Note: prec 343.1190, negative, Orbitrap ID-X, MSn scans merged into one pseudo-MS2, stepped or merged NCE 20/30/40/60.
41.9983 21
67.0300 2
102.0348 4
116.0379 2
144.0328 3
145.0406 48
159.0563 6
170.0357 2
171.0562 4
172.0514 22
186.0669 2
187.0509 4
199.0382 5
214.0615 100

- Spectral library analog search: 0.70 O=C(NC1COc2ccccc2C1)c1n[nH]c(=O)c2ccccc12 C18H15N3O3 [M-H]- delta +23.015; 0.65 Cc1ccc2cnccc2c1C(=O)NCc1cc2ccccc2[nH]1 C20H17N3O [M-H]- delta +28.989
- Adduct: [M-H]-
- Formula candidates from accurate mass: C13H13FN10O (+1.4 ppm), C12H26ClFN4S2 (-2.5 ppm), C20H16N4O2 (-3.0 ppm); 38 CHNOPSFCl formulas within 5 ppm
- Molecular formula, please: C20H16N4O2
- Any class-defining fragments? 41.9983 = cyanate
- SMILES: O=C1NCc2nc3ccccc3c(=O)n2C1Cc1c[nH]c2ccccc12
- What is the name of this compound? Glyantrypine
- Which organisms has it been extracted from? Aspergillus clavatus
